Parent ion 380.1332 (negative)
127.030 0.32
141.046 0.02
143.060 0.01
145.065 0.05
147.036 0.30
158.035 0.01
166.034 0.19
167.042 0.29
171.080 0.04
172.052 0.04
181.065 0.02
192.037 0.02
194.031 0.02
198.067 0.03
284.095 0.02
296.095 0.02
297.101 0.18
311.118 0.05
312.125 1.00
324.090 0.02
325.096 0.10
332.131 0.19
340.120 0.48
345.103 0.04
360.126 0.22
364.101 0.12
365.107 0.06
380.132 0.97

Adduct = [M-H]-
Formula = C20H17F2N5O
Precursor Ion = C20H16F2N5O-
Fragments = 340.120 C20H14N5O-, 312.125 C19H14N5-, 167.042 C8H5F2N2-, 147.036 C8H4FN2-, 127.030 C8H3N2-
Smiles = c1cc(C(=O)Nc2ccc3c(c2)nc(C2CC2)n3C)cc2nc(C(F)F)[nH]c12
Instrument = Bruker timsTOF Pro 2
Collision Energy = 40 eV
Ccs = 203.9
